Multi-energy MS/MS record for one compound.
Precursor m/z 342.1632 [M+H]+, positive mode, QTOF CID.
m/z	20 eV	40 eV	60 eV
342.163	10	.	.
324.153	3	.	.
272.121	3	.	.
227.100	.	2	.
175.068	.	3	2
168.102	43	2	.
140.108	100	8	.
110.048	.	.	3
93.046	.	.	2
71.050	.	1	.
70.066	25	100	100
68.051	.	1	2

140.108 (C8H14NO+) is most intense at low collision energy but is overtaken by 70.066 (C4H8N+) at high collision energy.
Question: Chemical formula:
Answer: C16H21F2N3O3
Question: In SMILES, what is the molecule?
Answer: c1ccc(NC(=O)C2CCCN2C(=O)CCC)nc1OCC(F)F
